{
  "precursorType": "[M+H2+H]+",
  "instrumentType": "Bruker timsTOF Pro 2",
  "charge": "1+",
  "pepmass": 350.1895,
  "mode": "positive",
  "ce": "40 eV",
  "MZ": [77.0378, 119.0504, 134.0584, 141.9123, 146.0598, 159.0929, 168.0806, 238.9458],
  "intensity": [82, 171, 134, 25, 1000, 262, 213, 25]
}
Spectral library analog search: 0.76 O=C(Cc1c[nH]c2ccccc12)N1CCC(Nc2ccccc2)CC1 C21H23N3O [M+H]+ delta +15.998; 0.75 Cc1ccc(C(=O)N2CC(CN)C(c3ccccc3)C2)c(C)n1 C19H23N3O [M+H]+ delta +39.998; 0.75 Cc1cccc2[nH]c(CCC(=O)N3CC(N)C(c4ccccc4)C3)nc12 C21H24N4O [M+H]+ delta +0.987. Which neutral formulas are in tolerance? C18H25N3O2S (-0.5 ppm), C16H27FNO4P (+1.2 ppm), C11H25N9S2 (-2.5 ppm); 50 CHNOPSFCl formulas within 10 ppm. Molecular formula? C18H25N3O2S. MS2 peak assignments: 146.0598 C9H8NO+, 119.0504 C8H7O+, 77.0378 C6H5+. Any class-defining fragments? 77.0378 = phenyl. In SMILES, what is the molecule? CC(CO)(CNCc1cnc(N2CCOCC2)s1)c1ccccc1.
